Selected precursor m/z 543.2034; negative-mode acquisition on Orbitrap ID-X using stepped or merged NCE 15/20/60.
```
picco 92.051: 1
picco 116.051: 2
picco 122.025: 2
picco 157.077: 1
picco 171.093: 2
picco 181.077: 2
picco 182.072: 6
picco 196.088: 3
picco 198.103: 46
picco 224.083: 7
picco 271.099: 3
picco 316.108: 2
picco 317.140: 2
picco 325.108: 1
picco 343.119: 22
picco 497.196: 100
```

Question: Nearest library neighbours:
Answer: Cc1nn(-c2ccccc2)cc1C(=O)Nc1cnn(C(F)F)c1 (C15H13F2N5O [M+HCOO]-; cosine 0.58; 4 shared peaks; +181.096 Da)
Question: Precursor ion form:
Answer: [M+HCOO]-
Question: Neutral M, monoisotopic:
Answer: 498.2056
Question: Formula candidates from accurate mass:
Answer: C15H32FN10O4PS (+0.3 ppm), C19H33F2N4O7P (-0.6 ppm), C32H26N4O2 (-0.8 ppm), C19H39ClF3N2O3PS (-1.5 ppm), C19H31ClN10O2S (+2.3 ppm); 166 CHNOPSFCl formulas within 5 ppm
Question: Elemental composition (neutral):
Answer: C32H26N4O2
Question: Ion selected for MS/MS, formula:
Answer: C33H27N4O4-
Question: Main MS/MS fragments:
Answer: 497.196 C32H25N4O2-, 343.119 C20H15N4O2-, 198.103 C12H12N3-
Question: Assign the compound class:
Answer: Benzene and substituted derivatives / Anilides
Question: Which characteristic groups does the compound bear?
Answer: amide; benzene ring; imidazole
Question: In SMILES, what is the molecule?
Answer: Cc1nc2c([nH]1)CCN(C(=O)c1ccc(NC(=O)c3ccccc3-c3ccccc3)cc1)c1ccccc1-2
Question: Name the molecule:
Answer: Conivaptan
